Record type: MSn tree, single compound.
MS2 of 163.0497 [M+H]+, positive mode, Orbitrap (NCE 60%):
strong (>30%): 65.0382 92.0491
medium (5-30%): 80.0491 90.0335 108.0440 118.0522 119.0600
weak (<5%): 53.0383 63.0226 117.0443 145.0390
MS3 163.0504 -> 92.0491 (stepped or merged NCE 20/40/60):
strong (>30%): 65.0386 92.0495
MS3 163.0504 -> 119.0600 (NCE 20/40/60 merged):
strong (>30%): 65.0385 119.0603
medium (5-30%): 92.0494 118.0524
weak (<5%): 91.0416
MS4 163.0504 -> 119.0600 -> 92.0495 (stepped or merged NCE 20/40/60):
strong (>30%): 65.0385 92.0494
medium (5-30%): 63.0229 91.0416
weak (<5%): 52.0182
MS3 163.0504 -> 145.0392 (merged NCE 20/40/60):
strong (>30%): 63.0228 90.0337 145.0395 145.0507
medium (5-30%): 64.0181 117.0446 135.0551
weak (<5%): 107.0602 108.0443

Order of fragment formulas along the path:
C8H7N2O2+ -(CO2)-> C7H7N2+ -(CHN)-> C6H6N+
C8H7N2O2+ -(H2O)-> C8H5N2O+
{"formula": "C8H6N2O2", "smiles": "O=C(O)c1ccc2[nH]ncc2c1", "name": "1H-indazole-5-carboxylic Acid"}
